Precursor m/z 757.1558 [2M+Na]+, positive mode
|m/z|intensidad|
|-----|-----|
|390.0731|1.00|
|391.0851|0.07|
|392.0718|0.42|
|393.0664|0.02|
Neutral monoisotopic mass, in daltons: 367.0836. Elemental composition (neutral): C18H14ClN5O2. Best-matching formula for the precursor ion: C36H28Cl2N10NaO4+. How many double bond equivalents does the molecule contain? 14. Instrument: Bruker timsTOF Pro 2. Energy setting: stepped 20/40/60 eV. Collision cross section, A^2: 246.7.
